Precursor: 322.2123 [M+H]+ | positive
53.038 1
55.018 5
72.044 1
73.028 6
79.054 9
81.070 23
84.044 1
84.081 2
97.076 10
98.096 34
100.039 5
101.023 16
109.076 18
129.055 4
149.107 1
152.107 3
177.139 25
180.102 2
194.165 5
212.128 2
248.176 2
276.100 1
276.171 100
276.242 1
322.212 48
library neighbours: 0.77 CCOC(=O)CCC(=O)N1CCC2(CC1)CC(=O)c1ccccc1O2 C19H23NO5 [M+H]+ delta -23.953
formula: C17H27N3O3
neutral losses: C2H6O (ethanol) to 276.171
rdbe: 6
smiles: CCOC(=O)CCC(=O)N1CCC(Cn2nc(C)cc2C)CC1
instrument: Orbitrap ID-X
collision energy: stepped or merged NCE 20/30/60
